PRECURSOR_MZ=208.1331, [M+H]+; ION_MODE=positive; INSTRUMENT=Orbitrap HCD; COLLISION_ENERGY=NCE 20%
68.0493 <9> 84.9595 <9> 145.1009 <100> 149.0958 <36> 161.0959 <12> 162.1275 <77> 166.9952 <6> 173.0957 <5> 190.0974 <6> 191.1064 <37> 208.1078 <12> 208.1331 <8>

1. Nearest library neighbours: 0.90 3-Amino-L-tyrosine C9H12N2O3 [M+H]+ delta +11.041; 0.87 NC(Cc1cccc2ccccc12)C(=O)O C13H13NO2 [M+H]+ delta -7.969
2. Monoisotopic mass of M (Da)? 207.1259
3. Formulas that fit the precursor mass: C12H17NO2 (-0.5 ppm), C7H18ClN5 (+3.6 ppm), C5H17N7S (-3.8 ppm)
4. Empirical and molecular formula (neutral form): C12H17NO2
5. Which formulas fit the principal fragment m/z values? 191.1064 C12H15O2+; 162.1275 C11H16N+; 145.1009 C11H13+
6. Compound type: Organic acids and derivatives > Carboxylic acids and derivatives
7. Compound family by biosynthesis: Amino acids and Peptides > Small peptides > Aminoacids
8. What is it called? 2-Amino-3-(2,4,6-trimethylphenyl)propanoic acid
9. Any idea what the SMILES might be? Cc1cc(C)c(CC(N)C(=O)O)c(C)c1
10. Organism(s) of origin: Mus musculus
